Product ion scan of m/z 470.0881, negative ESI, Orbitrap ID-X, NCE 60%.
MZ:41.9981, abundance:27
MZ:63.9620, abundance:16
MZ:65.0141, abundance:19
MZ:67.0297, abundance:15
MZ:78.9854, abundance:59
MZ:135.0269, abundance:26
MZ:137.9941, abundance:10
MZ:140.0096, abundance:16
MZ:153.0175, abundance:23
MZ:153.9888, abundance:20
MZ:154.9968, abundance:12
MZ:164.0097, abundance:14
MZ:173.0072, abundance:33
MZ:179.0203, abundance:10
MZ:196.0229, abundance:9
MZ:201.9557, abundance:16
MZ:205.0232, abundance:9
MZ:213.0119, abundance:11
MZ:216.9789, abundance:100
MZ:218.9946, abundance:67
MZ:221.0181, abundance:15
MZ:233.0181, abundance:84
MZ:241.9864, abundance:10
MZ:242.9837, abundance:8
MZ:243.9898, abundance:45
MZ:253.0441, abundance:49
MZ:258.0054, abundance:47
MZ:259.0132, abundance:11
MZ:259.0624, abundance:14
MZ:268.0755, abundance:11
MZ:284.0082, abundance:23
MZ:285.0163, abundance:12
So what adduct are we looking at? [M-H]-. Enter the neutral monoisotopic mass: 471.0959. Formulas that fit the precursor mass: C18H19ClFN5O7 (-0.7 ppm), C17H19F2N7O3S2 (-1.1 ppm), C25H21ClF2NO2P (-2.7 ppm), C14H21Cl2F2N9OS (+4.0 ppm), C20H22ClNO10 (+4.6 ppm); 182 CHNOPSFCl formulas within 5 ppm. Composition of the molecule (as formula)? C17H19F2N7O3S2. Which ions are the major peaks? 78.9854 CH3O2S-, 67.0297 C3H3N2-, 65.0141 C3HN2-, 63.9620 O2S-, 41.9981 CNO-. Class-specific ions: 41.9981 = cyanate. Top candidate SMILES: Cc1nc(NC(=O)NCCc2nnn(CCF)n2)sc1-c1ccc(S(C)(=O)=O)c(F)c1. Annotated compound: NVP-QAV-572.
